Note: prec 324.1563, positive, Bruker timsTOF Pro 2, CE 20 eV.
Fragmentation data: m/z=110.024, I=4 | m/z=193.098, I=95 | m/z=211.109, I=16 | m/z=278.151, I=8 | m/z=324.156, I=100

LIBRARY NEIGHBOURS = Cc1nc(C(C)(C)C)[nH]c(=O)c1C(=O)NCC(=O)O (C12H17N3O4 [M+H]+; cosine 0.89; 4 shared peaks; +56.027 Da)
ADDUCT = [M+H]+
CANDIDATE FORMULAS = C14H27FNO2PS (+1.9 ppm), C15H21N3O5 (+2.8 ppm), C15H22ClN5O (-7.0 ppm); 34 CHNOPSFCl formulas within 10 ppm
FORMULA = C15H21N3O5
FRAGMENTS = 278.151 C14H20N3O3+, 193.098 C10H13N2O2+, 110.024 C5H4NO2+
RDBE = 7
SMILES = Cc1nc(C(C)(C)C)[nH]c(=O)c1C(=O)N1CCOC(C(=O)O)C1
